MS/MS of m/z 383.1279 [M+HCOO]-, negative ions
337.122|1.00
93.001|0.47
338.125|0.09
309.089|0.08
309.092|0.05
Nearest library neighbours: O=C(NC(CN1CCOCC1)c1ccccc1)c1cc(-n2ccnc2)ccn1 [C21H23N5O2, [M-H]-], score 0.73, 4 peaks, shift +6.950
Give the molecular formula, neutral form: C16H22N2O4S
Neutral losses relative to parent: CH2O2 (formic acid from the adduct) to 337.122
Canonical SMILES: C1CCC(=O)N(c2ccc(C(=O)NCCS(=O)(=O)CC)cc2)C1
Which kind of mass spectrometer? Bruker timsTOF Pro 2
Collision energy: 20/40 eV combined
Collision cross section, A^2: 199.4
